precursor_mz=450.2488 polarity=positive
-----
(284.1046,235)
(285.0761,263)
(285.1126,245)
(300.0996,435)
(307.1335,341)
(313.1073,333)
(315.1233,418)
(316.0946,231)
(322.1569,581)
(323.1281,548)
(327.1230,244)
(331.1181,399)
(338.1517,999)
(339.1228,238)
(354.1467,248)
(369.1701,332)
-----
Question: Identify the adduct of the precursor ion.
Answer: [M+NH4]+
Question: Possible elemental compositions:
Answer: C24H32O7 (+0.4 ppm), C14H30F2N6O7 (+1.3 ppm), C22H37FO3S2 (-4.3 ppm); 64 CHNOPSFCl formulas within 5 ppm
Question: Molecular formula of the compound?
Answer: C24H32O7
Question: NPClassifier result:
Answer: Shikimates and Phenylpropanoids > Lignans
Question: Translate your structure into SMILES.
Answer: COc1cc2c(c(OC)c1OC)-c1c(cc(OC)c(OC)c1OC)CC(C)(O)C(C)C2
Question: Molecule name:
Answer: Schisandrin
Question: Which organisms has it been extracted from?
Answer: Schisandra chinensis, Schisandra rubriflora and others
Question: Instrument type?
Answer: Orbitrap ID-X
Question: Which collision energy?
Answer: 60% (normalized)
